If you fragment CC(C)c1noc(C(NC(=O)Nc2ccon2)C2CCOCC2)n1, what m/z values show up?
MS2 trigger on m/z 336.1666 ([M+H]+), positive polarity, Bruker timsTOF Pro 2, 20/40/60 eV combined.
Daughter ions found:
79.0550 48
84.0820 34
85.0408 163
96.0815 28
97.0656 505
111.0195 800
113.0715 45
114.0919 999
194.0928 31
224.1033 64
226.1555 275
252.1341 62
336.1673 156
